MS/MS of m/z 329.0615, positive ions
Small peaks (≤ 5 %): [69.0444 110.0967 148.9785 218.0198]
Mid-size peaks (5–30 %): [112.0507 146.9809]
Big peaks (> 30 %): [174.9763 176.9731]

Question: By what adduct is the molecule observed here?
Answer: [M+H]+
Question: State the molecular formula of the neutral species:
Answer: C13H11ClF2N4O2
Question: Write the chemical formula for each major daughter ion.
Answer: 174.9763 C7H2ClF2O+, 146.9809 C6H2ClF2+, 112.0507 C4H6N3O+
Question: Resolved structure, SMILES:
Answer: Cn1nc2n(c1=O)CCN(C(=O)c1ccc(F)c(Cl)c1F)C2
Question: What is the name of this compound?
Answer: 7-(3-chloro-2,4-difluorobenzoyl)-2-methyl-2H,3H,5H,6H,7H,8H-[1,2,4]triazolo[4,3-a]pyrazin-3-one
Question: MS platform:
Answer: Bruker timsTOF Pro 2
Question: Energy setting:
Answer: 40 eV
Question: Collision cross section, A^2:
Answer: 171.9
